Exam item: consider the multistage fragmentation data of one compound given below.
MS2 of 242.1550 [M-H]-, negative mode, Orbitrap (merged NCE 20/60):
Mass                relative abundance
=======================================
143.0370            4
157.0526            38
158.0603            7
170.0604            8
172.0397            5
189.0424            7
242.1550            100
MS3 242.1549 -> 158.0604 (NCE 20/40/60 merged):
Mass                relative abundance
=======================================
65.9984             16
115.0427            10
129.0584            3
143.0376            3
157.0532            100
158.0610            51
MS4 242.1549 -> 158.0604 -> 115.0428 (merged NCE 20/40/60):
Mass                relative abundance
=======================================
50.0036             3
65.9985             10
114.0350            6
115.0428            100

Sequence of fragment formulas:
C16H20NO- -(C6H12)-> C10H8NO- -(C2H3O)-> C8H5N-
FORMULA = C16H21NO
CLASS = Organoheterocyclic compounds > Quinolines and derivatives
SMILES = CCCCCCCc1cc(=O)c2ccccc2[nH]1
NAME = 2-heptylquinolin-4(1H)-one
REPORTED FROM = Ruta graveolens, Pseudomonas aeruginosa
